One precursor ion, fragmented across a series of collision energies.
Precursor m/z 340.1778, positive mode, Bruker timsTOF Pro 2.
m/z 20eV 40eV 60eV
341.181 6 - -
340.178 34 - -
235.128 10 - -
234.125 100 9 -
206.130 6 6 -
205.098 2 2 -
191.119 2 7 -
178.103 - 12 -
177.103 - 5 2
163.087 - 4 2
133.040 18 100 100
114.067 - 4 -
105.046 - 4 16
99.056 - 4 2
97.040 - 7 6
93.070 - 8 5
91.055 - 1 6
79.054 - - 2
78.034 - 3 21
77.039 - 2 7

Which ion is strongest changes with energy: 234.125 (C12H16N3O2+) at the low end, 133.040 (C7H5N2O+) at the high end.
{"adduct": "[M+H]+", "formula": "C18H21N5O2", "smiles": "CCc1nnc(C23CCCC2CN(C(=O)c2ccc(C#N)n2C)C3)o1"}
